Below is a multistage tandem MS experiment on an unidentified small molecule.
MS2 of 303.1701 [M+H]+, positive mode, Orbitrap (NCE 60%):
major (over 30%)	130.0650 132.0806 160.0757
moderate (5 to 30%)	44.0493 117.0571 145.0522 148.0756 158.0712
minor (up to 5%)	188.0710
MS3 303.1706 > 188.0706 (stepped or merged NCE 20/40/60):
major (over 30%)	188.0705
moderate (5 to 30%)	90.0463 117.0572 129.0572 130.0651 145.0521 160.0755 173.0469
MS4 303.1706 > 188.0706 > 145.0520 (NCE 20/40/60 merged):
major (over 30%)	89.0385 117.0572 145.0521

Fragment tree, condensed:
C17H23N2O3+ -(C6H13NO)-> C11H10NO2+ -(C2H3O)-> C9H7NO+
Question: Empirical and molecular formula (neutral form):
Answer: C17H22N2O3
Question: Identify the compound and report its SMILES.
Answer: COc1cccc2[nH]cc(CC(=O)N3CCOCC3(C)C)c12
